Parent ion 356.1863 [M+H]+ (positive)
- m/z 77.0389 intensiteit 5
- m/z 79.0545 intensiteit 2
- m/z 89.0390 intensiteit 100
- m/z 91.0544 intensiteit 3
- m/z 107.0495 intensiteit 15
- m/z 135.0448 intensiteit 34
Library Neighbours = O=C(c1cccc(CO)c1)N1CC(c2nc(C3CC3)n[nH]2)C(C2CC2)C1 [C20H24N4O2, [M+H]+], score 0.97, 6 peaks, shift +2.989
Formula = C21H25NO4
Precursor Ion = C21H26NO4+
Fragments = 135.0448 C8H7O2+, 107.0495 C7H7O+, 89.0390 C7H5+
Diagnostic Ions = 107.0495 = hydroxybenzyl, 91.0544 = benzyl/tropylium, 77.0389 = phenyl
Smiles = C(=O)(c1cccc(CO)c1)N1CCc2cc(OCC)c(OCC)cc2C1
Instrument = Bruker timsTOF Pro 2
Collision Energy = 60 eV
Ccs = 194.9
